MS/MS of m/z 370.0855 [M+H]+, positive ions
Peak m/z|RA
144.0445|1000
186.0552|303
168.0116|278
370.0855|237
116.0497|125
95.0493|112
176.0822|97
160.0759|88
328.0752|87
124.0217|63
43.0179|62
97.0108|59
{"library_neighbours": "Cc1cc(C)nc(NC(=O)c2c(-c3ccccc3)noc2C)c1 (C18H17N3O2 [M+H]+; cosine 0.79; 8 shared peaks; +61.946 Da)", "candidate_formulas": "C18H15N3O4S (-0.3 ppm), C18H21ClFNS2 (-1.6 ppm), C13H10F3N7O3 (-4.1 ppm), C12H17ClF5NO4 (+4.3 ppm), C19H16NO5P (+4.4 ppm); 70 CHNOPSFCl formulas within 5 ppm", "formula": "C18H15N3O4S", "groups": "carboxylic acid, amide, benzene ring, thiophene", "smiles": "CC(=NNC(=O)c1c(-c2ccccc2)noc1C)c1ccc(C(=O)O)s1", "instrument": "Orbitrap ID-X", "collision_energy": "merged NCE 20/30/60"}
